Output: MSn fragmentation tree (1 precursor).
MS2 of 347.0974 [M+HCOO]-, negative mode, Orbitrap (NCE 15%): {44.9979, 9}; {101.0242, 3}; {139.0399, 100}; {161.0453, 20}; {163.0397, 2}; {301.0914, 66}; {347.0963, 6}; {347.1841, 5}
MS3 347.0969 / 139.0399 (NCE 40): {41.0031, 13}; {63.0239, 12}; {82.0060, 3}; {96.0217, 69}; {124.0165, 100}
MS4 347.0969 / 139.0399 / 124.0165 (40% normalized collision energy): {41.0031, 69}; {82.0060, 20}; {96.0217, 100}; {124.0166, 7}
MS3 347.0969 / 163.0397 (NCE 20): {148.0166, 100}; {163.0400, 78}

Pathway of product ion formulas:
C14H19O10-, minus C7H12O7 gives C7H7O3-, minus CH3 gives C6H4O3-
C14H19O10-, minus C5H12O7 gives C9H7O3-
{"formula": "C13H18O8", "smiles": "COc1cc(O)cc(OC2OC(CO)C(O)C(O)C2O)c1", "name": "3-methoxy-5-hydroxyphenol-1-O-beta-d-glucopyranoside"}
